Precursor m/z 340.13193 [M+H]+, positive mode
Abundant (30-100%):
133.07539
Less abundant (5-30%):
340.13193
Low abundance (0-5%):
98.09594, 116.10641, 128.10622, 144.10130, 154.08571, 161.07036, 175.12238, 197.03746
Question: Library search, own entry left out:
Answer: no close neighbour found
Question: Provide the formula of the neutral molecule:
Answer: C15H21N3O4S
Question: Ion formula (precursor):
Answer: C15H22N3O4S+
Question: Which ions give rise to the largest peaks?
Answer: 133.07539 C8H9N2+
Question: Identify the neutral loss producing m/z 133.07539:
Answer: C7H13NO4S
Question: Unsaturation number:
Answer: 7
Question: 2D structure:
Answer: c1cccc2c1N(CC(=O)N1CC(C)OC(C)C1)S(=O)(=O)N2C
Question: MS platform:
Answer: Orbitrap ID-X
Question: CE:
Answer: 20% (normalized)
